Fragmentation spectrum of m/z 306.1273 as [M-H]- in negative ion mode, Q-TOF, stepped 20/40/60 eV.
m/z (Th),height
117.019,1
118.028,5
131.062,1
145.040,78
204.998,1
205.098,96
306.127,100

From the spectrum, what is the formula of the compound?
C15H21N3O2S
RDBE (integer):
7
Best-matching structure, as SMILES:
COc1ccc(C(CCO)Nc2nc(C(C)C)ns2)cc1
